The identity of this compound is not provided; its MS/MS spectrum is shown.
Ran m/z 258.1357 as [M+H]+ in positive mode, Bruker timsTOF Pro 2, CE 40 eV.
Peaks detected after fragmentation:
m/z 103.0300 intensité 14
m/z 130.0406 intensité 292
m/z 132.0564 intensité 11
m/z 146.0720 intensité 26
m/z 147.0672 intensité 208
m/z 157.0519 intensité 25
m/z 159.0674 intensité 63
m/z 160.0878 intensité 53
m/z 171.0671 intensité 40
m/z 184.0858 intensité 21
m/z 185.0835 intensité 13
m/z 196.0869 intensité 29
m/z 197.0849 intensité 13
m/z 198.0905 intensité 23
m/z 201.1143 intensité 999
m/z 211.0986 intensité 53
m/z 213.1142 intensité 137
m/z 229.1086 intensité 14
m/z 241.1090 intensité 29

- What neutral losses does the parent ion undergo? CH3NO (formamide (or NH3 + CO)) to 213.1142
- Identify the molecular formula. C13H15N5O
- What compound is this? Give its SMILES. CC1(C)CNC(=O)C1Nc1ccc2nccnc2n1
- Record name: 4,4-dimethyl-3-({pyrido[2,3-b]pyrazin-6-yl}amino)pyrrolidin-2-one
